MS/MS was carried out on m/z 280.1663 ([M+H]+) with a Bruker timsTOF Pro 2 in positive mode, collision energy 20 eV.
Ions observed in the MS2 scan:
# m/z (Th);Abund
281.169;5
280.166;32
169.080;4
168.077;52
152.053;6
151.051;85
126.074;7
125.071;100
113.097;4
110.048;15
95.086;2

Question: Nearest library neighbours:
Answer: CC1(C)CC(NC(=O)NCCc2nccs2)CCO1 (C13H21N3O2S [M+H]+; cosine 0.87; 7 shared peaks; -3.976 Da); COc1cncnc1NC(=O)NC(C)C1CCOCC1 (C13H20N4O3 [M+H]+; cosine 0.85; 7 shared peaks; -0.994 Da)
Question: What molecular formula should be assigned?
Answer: C14H21N3O3
Question: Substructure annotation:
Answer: methoxy, urea, pyridine
Question: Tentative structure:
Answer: CCC1(NC(=O)Nc2cccnc2OC)CCOCC1
